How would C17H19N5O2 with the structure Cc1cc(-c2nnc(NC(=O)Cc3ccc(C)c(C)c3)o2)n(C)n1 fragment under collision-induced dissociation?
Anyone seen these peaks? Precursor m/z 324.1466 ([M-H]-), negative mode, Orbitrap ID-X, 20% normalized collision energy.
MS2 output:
135.0666 21
163.0613 39
178.0721 75
187.0862 100
324.1446 70
